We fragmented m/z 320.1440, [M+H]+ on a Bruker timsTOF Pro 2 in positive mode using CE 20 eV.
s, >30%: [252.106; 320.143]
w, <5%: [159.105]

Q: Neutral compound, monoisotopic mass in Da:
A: 319.1354
Q: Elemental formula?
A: C16H21N3O2S
Q: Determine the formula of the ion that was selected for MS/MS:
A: C16H22N3O2S+
Q: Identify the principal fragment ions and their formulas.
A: 252.106 C13H18NO2S+
Q: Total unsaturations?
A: 8
Q: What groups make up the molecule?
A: sulfone; aniline nitrogen; benzene ring; piperidine; imidazole
Q: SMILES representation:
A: CCS(=O)(=O)c1ccc(N2CCC(n3ccnc3)CC2)cc1
